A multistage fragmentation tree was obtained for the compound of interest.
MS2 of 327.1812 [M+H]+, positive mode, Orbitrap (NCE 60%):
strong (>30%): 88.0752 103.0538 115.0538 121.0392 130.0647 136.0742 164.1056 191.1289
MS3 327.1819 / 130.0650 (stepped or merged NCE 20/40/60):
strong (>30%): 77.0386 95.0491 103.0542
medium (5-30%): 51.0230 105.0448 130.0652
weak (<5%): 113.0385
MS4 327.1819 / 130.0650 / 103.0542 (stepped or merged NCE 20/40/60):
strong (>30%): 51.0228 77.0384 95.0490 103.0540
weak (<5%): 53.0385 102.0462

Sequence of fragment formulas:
C18H23N4O2+, minus C9H15N3O2 gives C9H8N+, minus CHN gives C8H7+
1. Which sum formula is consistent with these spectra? C18H22N4O2
2. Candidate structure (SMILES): CCc1nc(C#N)c(NCC(c2ccccc2)N2CCOCC2)o1
